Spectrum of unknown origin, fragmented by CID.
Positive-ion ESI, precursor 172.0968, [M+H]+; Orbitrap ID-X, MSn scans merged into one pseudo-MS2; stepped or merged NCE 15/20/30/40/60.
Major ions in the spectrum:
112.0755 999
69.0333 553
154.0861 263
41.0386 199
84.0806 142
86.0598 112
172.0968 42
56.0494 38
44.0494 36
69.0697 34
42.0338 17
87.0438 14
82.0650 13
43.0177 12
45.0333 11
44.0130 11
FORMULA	C8H13NO3
SMILES	CC(CC(=O)O)N1CCCC1=O
